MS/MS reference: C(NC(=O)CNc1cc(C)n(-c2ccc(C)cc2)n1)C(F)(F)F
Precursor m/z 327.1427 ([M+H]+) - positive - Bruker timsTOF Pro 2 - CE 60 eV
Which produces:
Peak m/z	91.056	130.066	131.073	132.079	143.074	144.081	145.080	155.062	156.070	157.079	158.095	159.093	170.085	171.092	200.119
Relative	63	65	64	59	41	84	35	62	100	34	40	26	29	81	32
Ion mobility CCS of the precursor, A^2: 176.4
